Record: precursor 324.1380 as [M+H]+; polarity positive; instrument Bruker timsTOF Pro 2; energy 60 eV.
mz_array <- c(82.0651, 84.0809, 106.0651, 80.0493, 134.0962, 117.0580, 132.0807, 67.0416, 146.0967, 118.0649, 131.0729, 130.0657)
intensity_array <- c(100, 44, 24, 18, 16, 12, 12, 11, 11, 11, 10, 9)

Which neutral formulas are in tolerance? C15H21N3O3S (+1.1 ppm), C12H19F2N3O5 (+4.5 ppm), C13H18FN7S (-6.6 ppm); 42 CHNOPSFCl formulas within 10 ppm. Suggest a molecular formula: C15H21N3O3S. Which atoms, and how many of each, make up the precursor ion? C15H22N3O3S+. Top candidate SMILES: CC1Cc2ccccc2N1C(=O)C1CCN(S(N)(=O)=O)CC1.
